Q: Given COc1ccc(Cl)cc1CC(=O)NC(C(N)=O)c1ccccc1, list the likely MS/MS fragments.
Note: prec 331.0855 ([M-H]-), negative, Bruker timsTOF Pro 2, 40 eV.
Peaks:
**Abundant (>30%)** 140.003; 166.991
**Less abundant (5-30%)** 126.995; 178.006; 273.057
**Low abundance (<5%)** 155.026; 165.983
CCS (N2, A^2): 176.6
